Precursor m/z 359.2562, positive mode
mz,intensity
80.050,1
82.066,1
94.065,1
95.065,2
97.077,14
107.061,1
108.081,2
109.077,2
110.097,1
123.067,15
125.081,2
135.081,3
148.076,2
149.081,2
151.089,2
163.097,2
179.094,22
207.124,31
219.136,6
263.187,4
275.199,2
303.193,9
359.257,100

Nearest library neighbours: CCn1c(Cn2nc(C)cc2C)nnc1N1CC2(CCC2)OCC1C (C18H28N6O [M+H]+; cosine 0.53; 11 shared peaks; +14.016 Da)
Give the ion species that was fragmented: [M+H]+
Identify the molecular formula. C19H30N6O
Functional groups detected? pyrazole
Structure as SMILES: Cc1cc(C)n(Cc2nnc(N3CCOCC4(CC4)C3)n2CC(C)C)n1
Which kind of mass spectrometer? Bruker timsTOF Pro 2
Energy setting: stepped 20/40/60 eV
Collision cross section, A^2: 183.2
